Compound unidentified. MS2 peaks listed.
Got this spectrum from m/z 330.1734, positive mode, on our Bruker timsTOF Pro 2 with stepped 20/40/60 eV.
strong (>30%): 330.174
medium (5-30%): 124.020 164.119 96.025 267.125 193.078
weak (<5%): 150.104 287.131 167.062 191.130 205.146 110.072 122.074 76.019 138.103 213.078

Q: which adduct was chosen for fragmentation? [M+H]+
Elemental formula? C17H20FN5O
Molecular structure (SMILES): CC1(c2cc(N3CCN(C(=O)c4ccncc4F)CC3)[nH]n2)CC1
